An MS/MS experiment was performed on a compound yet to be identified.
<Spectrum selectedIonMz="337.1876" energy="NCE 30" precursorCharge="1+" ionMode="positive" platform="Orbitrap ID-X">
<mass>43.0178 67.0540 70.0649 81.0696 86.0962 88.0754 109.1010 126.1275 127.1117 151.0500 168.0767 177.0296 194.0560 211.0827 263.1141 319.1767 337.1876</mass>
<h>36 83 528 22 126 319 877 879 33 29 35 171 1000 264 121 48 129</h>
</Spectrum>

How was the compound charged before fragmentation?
[M+H]+
Identify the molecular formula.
C16H24N4O4
Annotation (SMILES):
COc1ncc(NC(=O)NC2CC(C)(C)OC2(C)C)cc1C(N)=O
